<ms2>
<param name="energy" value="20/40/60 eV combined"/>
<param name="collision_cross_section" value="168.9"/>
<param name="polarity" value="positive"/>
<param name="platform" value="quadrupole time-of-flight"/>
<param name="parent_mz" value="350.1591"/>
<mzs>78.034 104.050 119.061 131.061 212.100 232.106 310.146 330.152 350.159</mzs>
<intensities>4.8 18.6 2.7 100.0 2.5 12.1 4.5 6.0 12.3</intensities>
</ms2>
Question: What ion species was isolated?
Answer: [M+H]+
Question: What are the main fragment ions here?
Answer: 330.152 C17H18F2N5+; 232.106 C10H13F3N3+; 131.061 C8H7N2+; 104.050 C7H6N+; 78.034 C5H4N+
Question: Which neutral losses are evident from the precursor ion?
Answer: FH (hydrogen fluoride) to 330.152
Question: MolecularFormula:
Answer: C17H18F3N5
Question: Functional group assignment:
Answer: secondary amine, pyridine, imidazole, pyrazole, trifluoromethyl
Question: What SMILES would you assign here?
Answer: FC(F)(F)c1cn2c(n1)CCC(CNCc1cnn3ccccc13)C2
